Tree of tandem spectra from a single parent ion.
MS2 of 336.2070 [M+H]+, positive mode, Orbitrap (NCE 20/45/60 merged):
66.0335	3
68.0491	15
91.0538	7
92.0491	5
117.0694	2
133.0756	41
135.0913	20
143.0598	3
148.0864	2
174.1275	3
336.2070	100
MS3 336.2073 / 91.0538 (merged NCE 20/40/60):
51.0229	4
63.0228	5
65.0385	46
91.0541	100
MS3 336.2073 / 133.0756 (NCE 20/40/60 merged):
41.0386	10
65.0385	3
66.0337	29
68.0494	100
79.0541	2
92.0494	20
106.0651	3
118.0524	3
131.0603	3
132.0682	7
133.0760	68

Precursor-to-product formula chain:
C21H26N3O+, minus C14H19N3O gives C7H7+
C21H26N3O+, minus C13H17NO gives C8H9N2+
{"formula": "C21H25N3O", "smiles": "Cc1cc(C(=O)N2CCC(Cc3ccccc3)CC2)nc(C2CC2)n1"}
